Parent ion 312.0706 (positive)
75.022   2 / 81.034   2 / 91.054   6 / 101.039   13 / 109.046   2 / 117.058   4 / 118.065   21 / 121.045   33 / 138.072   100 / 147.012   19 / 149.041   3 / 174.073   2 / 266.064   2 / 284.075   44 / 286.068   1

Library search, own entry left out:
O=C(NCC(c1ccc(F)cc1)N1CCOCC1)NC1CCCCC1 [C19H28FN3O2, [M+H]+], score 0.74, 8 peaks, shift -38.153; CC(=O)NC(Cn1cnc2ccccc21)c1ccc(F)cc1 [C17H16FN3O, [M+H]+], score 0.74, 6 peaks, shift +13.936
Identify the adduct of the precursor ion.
[M+H-H2O]+
What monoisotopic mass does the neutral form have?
329.0733
Which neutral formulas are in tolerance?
C14H16FNO5S (+1.7 ppm), C15H12FN5OS (-2.3 ppm), C9H16F5NO4S (+5.7 ppm), C10H10ClF2N9 (+7.0 ppm), C10H17F6NS2 (+9.8 ppm); 73 CHNOPSFCl formulas within 10 ppm
Which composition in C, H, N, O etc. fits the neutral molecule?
C14H16FNO5S
Fragment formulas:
284.075 C13H15FNO3S+; 138.072 C8H9FN+; 121.045 C8H6F+; 118.065 C8H8N+; 101.039 C8H5+
Which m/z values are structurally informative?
109.046 = fluorobenzyl, 91.054 = benzyl/tropylium
Annotation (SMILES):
O=C(O)C(CNC(=O)C1CCCS1(=O)=O)c1ccc(F)cc1
Which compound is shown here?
3-[(1,1-dioxo-1lambda6-thiolan-2-yl)formamido]-2-(4-fluorophenyl)propanoic acid
Instrument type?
Bruker timsTOF Pro 2
CE:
stepped 20/40/60 eV
Collision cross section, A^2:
168.1
